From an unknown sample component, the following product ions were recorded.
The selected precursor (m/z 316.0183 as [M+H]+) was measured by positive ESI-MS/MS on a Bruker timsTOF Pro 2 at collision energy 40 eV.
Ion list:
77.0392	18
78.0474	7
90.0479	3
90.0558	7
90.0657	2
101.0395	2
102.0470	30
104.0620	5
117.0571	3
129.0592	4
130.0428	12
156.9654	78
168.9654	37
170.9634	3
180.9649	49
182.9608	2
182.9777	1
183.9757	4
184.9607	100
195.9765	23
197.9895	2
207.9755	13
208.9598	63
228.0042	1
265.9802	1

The [M+H]+ assignment implies a neutral mass of 316.0183 - 1.0073 = 315.0110 Da.
Allowing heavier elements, C12H14BrNO4 fits at +1.3 ppm (RDBE 6).
The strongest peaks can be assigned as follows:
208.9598 C9H6BrO+, loss of C3H9NO3
207.9755 C9H7BrN+, loss of C3H8O4
195.9765 C8H7BrN+, loss of C4H8O4
180.9649 C8H6Br+, loss of C4H9NO4
168.9654 C7H6Br+, loss of C5H9NO4
156.9654 C6H6Br+, loss of C6H9NO4
130.0428 C9H6O+, loss of C3H9BrNO3
102.0470 C8H6+, loss of C4H9BrNO4
77.0392 C6H5+, loss of C6H10BrNO4; phenyl
Possible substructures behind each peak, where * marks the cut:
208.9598 *C(=O)CC(*)c1cccc(Br)c1
195.9765 *CC(N*)c1cccc(Br)c1
180.9649 *CC(*)c1cccc(Br)c1
168.9654 *C(*)c1cccc(Br)c1
Final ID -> COCC(=O)NC(CC(=O)O)c1cccc(Br)c1 | C12H14BrNO4
The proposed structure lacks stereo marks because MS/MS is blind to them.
